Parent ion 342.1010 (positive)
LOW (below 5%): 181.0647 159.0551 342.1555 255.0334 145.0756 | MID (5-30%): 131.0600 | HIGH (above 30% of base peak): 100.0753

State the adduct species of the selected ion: [M+H]+. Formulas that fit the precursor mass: C16H15N5O2S (-2.7 ppm), C9H17F5N3O3P (+2.8 ppm), C16H21ClNO3P (-3.0 ppm), C17H21Cl2NO2 (-3.5 ppm), C16H12F5N3 (-4.1 ppm); 40 CHNOPSFCl formulas within 5 ppm. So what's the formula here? C16H15N5O2S. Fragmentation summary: 100.0753 C5H10NO+. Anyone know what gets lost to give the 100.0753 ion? C11H6N4OS. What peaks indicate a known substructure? 100.0753 = methylene-morpholinium. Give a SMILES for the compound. c1ccc2oc(-c3nn4c(CN5CCOCC5)nnc4s3)cc2c1. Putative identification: 6-(1-benzofuran-2-yl)-3-(morpholin-4-ylmethyl)[1,2,4]triazolo[3,4-b][1,3,4]thiadiazole. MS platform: Orbitrap ID-X. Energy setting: NCE 30%.
